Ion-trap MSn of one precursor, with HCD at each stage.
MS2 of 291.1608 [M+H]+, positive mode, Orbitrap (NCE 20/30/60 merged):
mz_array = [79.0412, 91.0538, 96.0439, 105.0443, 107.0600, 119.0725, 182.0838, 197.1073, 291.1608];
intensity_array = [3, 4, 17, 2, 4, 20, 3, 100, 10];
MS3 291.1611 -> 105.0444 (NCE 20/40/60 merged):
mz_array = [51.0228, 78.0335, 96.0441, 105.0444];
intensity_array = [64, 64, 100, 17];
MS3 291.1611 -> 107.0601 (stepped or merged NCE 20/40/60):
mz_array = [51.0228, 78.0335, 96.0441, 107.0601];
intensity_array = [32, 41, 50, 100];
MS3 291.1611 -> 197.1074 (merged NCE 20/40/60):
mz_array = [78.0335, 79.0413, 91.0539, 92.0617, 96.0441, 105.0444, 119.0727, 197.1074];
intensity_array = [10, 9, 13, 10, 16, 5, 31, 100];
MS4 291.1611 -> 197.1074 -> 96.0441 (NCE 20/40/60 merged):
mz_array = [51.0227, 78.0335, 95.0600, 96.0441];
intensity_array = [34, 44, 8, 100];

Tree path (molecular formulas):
C18H19N4+ -(C12H14N2)-> C6H5N2+
C18H19N4+ -(C12H12N2)-> C6H7N2+
C18H19N4+ -(C5H6N2)-> C13H13N2+
Question: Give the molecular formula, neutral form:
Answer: C18H18N4
Question: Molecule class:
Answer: Benzenoids > Benzene and substituted derivatives > Benzylamines
Question: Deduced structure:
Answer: c1ccc(NCc2ccc(CNc3ccccn3)cc2)nc1
